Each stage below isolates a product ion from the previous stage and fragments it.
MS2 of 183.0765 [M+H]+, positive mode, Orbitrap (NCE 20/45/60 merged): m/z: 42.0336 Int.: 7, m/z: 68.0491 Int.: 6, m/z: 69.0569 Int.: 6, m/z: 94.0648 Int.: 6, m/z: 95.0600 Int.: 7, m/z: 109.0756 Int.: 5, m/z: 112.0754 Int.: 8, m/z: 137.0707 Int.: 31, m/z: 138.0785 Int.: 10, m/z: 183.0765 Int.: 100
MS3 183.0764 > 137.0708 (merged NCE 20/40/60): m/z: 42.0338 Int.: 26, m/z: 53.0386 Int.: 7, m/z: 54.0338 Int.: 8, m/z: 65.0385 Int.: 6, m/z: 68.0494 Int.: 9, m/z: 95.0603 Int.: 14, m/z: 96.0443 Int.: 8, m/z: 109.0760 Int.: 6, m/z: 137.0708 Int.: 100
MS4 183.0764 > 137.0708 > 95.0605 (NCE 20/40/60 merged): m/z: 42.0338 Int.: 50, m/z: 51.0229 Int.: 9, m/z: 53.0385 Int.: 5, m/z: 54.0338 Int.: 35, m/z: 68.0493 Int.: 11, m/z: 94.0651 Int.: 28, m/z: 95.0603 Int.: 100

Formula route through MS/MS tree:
C8H11N2O3+ -(CH2O2)-> C7H9N2O+ -(C2H2O)-> C5H7N2+
What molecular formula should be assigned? C8H10N2O3. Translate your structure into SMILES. [nH]1c(C)c(CC(=O)O)c(C)nc1=O.
